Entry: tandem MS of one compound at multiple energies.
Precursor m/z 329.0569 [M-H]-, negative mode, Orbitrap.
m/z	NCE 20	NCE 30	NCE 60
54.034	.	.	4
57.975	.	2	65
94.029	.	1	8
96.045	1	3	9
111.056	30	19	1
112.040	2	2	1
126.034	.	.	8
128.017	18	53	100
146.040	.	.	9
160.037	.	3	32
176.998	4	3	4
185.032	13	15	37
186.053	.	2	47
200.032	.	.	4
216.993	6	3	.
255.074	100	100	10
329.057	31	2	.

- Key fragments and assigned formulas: 186.053 C9H7F3N-, 160.037 C7H5F3N-, 128.017 C5H6NOS-, 57.975 CNS-
- Based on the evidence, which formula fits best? C14H13F3N2O2S
- SMILES: Cc1nc(SCC(=O)Nc2cccc(C(F)(F)F)c2)oc1C
